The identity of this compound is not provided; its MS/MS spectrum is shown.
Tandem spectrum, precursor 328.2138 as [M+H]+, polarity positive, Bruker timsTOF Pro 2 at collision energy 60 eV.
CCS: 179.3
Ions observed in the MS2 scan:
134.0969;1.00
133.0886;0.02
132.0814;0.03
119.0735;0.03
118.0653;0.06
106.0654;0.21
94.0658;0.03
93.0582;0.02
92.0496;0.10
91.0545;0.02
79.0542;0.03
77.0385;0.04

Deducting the [M+H]+ adduct from the precursor gives 328.2138 - 1.0073 = 327.2065 Da.
Even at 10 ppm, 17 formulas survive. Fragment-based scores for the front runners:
C15H26FN5O2 -1.6 ppm, 100%
C18H25N5O +1.9 ppm, 100%
C16H30N3O2P -3.2 ppm, 100%
Equal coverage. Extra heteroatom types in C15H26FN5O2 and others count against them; C18H25N5O stands (+1.9 ppm, RDBE 9).
Fragments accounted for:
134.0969 C9H12N+, loss of C9H14N4O
132.0814 C9H10N+, loss of C9H16N4O
118.0653 C8H8N+, loss of C10H18N4O
106.0654 C7H8N+, loss of C11H18N4O
94.0658 C6H8N+, loss of C12H18N4O
92.0496 C6H6N+, loss of C12H20N4O
77.0385 C6H5+, loss of C12H21N5O
Likely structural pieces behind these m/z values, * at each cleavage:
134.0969 *C(C)(C)c1cc(C)ccn1
132.0814 *C(C)(C)c1cc(C)ccn1
94.0658 *c1cc(C)ccn1
92.0496 *c1cc(C)ccn1
Result: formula C18H25N5O, SMILES Cc1ccnc(C(C)(C)C(=O)N2CC(N)C(c3cn(C)cn3)C2)c1
Caveat: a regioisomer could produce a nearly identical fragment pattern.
